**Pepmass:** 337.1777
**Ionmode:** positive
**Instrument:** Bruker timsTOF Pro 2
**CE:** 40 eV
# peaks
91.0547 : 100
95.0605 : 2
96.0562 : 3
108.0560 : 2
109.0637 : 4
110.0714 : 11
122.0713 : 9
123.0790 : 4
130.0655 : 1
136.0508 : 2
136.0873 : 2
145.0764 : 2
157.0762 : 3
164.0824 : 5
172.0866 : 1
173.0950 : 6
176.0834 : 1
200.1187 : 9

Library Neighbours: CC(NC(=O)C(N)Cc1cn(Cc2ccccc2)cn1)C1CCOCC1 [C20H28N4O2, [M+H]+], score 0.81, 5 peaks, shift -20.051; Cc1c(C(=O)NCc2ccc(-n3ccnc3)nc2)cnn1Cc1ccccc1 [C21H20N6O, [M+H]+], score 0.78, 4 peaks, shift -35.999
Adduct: [M+H]+
Formula: C18H20N6O
Fragments: 200.1187 C12H14N3+; 110.0714 C5H8N3+; 91.0547 C7H7+
Smiles: Cn1cc(N2CCC(Nc3cnn(Cc4ccccc4)c3)C2=O)cn1
Name: 3-[(1-benzyl-1H-pyrazol-4-yl)amino]-1-(1-methyl-1H-pyrazol-4-yl)pyrrolidin-2-one
